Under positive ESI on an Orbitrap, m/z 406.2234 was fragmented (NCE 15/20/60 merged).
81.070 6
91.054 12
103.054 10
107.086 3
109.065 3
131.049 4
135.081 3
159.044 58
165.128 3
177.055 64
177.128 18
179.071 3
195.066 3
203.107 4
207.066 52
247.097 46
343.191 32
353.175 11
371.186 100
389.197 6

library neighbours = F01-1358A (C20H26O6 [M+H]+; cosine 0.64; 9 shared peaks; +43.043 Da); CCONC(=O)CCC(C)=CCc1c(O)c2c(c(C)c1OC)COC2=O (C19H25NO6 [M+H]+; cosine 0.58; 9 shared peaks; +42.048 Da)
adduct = [M+NH4]+
candidate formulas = C14H26FN8O2P (-1.2 ppm), C15H26ClFN8O (-1.6 ppm), C22H28O6 (+2.5 ppm); 43 CHNOPSFCl formulas within 5 ppm
formula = C22H28O6
fragments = 371.186 C22H27O5+, 247.097 C14H15O4+, 207.066 C11H11O4+, 177.055 C10H9O3+, 159.044 C10H7O2+
class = Terpene lactones
smiles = C(CC=C(C)CCC(=O)O)C(C)=CCc1c(O)c2c(c(C)c1OC)COC2=O
name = Mycophenolic acid IV
